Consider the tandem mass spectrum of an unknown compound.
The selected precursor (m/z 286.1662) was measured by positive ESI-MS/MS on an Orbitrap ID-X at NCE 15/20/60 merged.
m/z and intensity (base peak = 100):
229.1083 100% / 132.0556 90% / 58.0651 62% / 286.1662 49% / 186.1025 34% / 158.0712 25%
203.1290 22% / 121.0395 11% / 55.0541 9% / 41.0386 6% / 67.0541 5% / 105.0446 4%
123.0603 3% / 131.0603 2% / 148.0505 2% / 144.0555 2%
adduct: [M+H]+
formula: C15H19N5O
groups: aniline nitrogen, nitrile, urea, pyridine, piperidine
smiles: N#Cc1ccc(N2CCC(NC(=O)NC3CC3)CC2)nc1
